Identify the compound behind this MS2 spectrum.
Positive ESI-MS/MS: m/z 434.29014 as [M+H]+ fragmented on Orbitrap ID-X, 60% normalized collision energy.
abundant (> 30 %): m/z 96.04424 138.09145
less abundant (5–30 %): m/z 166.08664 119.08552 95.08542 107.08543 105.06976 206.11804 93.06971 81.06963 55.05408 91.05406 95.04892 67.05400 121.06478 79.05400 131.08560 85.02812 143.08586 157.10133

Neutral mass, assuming [M+H]+: 434.29014 - 1.0073 = 433.2829 Da.
How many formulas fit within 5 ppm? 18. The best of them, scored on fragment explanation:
C25H39NO5 +0.1 ppm, 100%
C18H39N7O3S -1.5 ppm, 95%
C19H40N5O4P +2.5 ppm, 92%
Top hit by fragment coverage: C25H39NO5 [+0.1 ppm, RDBE 7]
Interpretation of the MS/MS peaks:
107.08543 C8H11+, loss of C17H29NO5
96.04424 C5H6NO+, loss of C20H34O4
95.04892 C6H7O+, loss of C19H33NO4
81.06963 C6H9+, loss of C19H31NO5
55.05408 C4H7+, loss of C21H33NO5
Cleaved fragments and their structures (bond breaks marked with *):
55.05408 *CC(C)C
The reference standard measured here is Flavichalasine F, C25H39NO5, COC1CC(=O)C23C(=O)NC(CC(C)C)C2C(C)C(C)=CC3C=C(C)CCC(O)C1O.
Natural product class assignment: Alkaloids; Pseudoalkaloids; Cytochalasan alkaloids
